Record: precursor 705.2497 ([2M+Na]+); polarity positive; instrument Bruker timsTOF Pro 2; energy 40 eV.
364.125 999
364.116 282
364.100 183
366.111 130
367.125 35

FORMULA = C17H19N5OS
RDBE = 11
